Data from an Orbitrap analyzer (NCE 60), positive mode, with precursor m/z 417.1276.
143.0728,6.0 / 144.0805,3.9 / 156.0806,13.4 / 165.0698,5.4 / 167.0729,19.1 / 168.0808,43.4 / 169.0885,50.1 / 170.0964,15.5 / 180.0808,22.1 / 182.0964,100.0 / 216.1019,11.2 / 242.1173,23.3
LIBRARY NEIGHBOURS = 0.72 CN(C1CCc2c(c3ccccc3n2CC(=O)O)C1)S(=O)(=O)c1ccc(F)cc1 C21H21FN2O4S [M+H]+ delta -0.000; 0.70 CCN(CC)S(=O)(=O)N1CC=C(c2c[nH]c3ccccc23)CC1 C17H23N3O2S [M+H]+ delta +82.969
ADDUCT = [M+H]+
NEUTRAL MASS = 416.1206
FORMULA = C21H21FN2O4S
NAME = Ramatroban
SMILES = O=C(O)CCn1c2c(c3ccccc31)CC(NS(=O)(=O)c1ccc(F)cc1)CC2
